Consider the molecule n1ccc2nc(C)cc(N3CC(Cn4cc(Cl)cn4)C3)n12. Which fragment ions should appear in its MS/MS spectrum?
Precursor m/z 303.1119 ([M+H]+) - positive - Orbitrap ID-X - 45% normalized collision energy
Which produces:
81.057   3%
92.049   3% C6H6N+
108.056   7%
115.006   24% C4H4ClN2+
119.060   11% C7H7N2+
120.056   2% C6H6N3+
120.068   4% C7H8N2+
128.026   6% C6H7ClN+
132.056   3% C7H6N3+
133.076   3%
134.071   6% C7H8N3+
149.082   5% C7H9N4+
155.037   100% C7H8ClN2+
160.087   11% C9H10N3+
161.082   93% C8H9N4+
174.103   5%
184.087   5% C11H10N3+
186.090   5% C10H10N4+
201.113   73% C11H13N4+
303.112   32% C14H16ClN6+
